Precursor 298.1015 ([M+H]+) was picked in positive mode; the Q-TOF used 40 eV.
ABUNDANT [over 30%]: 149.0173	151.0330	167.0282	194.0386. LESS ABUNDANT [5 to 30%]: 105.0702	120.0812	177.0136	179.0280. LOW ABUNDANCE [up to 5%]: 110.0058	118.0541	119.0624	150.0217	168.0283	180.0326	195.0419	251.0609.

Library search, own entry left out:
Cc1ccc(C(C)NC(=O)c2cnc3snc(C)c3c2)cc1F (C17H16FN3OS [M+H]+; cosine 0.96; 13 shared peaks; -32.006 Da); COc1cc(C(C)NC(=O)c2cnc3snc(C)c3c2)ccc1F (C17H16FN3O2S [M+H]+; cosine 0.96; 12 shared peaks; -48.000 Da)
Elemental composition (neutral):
C16H15N3OS
Structure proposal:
Cc1nsc2ncc(C(=O)NC(C)c3ccccc3)cc12
